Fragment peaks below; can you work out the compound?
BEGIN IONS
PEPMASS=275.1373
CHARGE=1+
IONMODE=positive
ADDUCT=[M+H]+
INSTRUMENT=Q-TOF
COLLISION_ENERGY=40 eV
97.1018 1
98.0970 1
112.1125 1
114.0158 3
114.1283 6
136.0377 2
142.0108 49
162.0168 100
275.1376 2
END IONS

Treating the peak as [M+H]+ leaves a neutral of 275.1373 - 1.0073 = 274.1300 Da.
Accurate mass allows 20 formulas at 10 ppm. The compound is C13H17F3N2O (+2.6 ppm, 5 rings plus double bonds).
Fragment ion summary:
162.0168 C6H3F3NO+, loss of C7H15N
142.0108 C6H2F2NO+, loss of C7H16FN
114.1283 C7H16N+, loss of C6H2F3NO
Name: 3-methyl-1-[5-(trifluoromethyl)-1H-pyrrole-3-carbonyl]azepane; Formula: C13H17F3N2O; SMILES: [nH]1cc(C(=O)N2CCCCC(C)C2)cc1C(F)(F)F
